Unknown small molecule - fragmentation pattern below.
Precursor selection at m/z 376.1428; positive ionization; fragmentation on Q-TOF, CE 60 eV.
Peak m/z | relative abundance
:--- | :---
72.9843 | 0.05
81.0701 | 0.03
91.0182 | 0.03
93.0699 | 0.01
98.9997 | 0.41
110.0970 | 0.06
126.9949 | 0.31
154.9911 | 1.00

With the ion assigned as [M+H]+, the free molecule has mass 376.1428 - 1.0073 = 375.1355.
Formula: C19H22ClN3O3, +1.5 ppm, RDBE 10 (one of 99 candidates at 10 ppm).
MS2 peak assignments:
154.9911 C7H4ClO2+, loss of C12H19N3O
126.9949 C6H4ClO+, loss of C13H19N3O2
110.0970 C7H12N+, loss of C12H11ClN2O3
98.9997 C5H4Cl+, loss of C14H19N3O3
91.0182 C6H3O+, loss of C13H20ClN3O2
Everything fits CC(C)c1noc(C23CCCC2CN(C(=O)c2ccc(O)c(Cl)c2)C3)n1, a C19H22ClN3O3 molecule.
